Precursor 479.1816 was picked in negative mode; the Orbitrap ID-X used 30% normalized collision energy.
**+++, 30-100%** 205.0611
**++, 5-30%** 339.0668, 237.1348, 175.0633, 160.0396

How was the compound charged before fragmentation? [M+Cl]-
What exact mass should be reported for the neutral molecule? 444.2121
What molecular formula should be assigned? C21H28N6O5
Give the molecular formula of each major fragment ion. 237.1348 C11H17N4O2-, 175.0633 C8H7N4O-
What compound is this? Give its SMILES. C1(C)CN(C(=O)Cn2cc(NC(=O)NC(CC)c3cccc([N+](=O)[O-])c3)cn2)CC(C)O1
